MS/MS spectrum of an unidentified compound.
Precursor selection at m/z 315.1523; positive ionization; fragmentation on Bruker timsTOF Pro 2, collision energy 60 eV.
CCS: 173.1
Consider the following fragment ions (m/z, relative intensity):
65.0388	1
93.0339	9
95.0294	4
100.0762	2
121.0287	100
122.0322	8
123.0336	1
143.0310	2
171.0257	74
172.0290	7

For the [M+H]+ case the neutral comes to 315.1523 - 1.0073 = 314.1450 Da.
Elemental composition C15H20F2N2O3 (+2.6 ppm, RDBE 6), picked from 39 formulas within 10 ppm.
Diagnostic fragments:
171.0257 C8H5F2O2+, loss of C7H16N2O
121.0287 C7H5O2+, loss of C8H16F2N2O
95.0294 C6H4F+, loss of C9H17FN2O3
93.0339 C6H5O+, loss of C9H16F2N2O2
Candidate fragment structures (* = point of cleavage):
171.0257 *C(=O)c1ccc(OC(F)F)cc1
121.0287 *Oc1ccc(C(*)=O)cc1
93.0339 *Oc1ccc(*)cc1
Compound: 4-(difluoromethoxy)-N-[3-(morpholin-4-yl)propyl]benzamide. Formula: C15H20F2N2O3. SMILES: O=C(NCCCN1CCOCC1)c1ccc(OC(F)F)cc1.
